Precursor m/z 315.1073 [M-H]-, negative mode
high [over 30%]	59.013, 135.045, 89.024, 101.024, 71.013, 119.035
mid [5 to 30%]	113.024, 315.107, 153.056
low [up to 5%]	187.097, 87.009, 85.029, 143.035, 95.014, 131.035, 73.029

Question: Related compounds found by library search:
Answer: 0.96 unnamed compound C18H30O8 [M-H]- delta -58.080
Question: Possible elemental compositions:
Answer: C15H21FO4S (+0.4 ppm), C8H21FN6O2S2 (-1.8 ppm), C14H19F2N2O2P (-2.0 ppm), C14H20O8 (-3.9 ppm), C16H22F2S2 (+4.7 ppm); 28 CHNOPSFCl formulas within 5 ppm
Question: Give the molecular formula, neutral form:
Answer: C14H20O8
Question: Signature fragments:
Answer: 113.024 = hexuronic-acid or hexose ring fragment; 59.013 = acetate or sugar cross-ring ion
Question: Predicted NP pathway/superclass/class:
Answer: Shikimates and Phenylpropanoids > Phenylethanoids (C6-C2)
Question: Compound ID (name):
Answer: dopaol beta-D-glucoside
Question: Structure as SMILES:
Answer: OCC1OC(OCCc2ccc(O)c(O)c2)C(O)C(O)C1O
Question: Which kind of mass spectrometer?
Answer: Orbitrap ID-X
Question: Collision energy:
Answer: NCE 30
